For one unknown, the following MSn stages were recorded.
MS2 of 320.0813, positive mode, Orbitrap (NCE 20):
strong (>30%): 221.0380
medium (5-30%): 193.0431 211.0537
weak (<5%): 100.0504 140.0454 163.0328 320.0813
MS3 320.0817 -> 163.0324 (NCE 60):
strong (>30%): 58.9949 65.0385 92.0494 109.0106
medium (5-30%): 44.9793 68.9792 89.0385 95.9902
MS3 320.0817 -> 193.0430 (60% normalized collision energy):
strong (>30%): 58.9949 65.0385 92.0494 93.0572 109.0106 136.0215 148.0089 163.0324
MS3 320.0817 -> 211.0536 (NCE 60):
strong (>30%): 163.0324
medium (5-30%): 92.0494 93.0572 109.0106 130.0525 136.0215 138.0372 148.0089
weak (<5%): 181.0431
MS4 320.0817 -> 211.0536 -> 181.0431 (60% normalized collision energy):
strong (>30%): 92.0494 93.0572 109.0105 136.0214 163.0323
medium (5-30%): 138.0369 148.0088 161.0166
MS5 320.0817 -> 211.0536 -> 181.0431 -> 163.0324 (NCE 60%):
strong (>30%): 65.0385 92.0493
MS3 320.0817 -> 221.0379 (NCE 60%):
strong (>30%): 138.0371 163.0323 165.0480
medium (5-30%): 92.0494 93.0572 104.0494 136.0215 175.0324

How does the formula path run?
C13H14N5O3S+ -(C5H7N3O3)-> C8H7N2S+
C13H14N5O3S+ -(C4H5N3O2)-> C9H9N2OS+
C13H14N5O3S+ -(C3H5N3O)-> C10H9N2O2S+
Q: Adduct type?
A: [M+H]+
Q: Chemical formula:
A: C13H13N5O3S
Q: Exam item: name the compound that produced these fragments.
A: 2-{5,6-dimethyl-4-oxo-3H,4H-thieno[2,3-d]pyrimidin-3-yl}-N-(3-methyl-1,2,4-oxadiazol-5-yl)acetamide
Q: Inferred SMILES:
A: Cc1noc(NC(=O)Cn2cnc3sc(C)c(C)c3c2=O)n1
